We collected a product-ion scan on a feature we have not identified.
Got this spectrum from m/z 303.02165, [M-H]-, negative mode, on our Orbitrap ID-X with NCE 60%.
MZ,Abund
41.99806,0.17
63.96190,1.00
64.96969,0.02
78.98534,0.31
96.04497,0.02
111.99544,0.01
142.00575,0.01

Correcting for [M-H]-, the parent compound comes out at 303.02165 + 1.0073 = 304.0289 Da.
Candidates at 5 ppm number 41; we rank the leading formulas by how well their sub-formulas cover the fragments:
C11H13ClN2O4S +1.5 ppm, 100%
C10H13N2O5PS +2.1 ppm, 100%
C9H12N4O4S2 -3.5 ppm, 100%
Both C11H13ClN2O4S and C9H12N4O4S2 annotate the same product ions, yet the formula is C11H13ClN2O4S (+1.5 ppm, RDBE 6).
What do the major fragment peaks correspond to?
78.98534 CH3O2S-, loss of C10H9ClN2O2
63.96190 O2S-, loss of C11H12ClN2O2
41.99806 CNO-, loss of C10H12ClNO3S; cyanate
ID: COc1ncc(C(=O)NC2CCS(=O)(=O)C2)cc1Cl  FORMULA: C11H13ClN2O4S
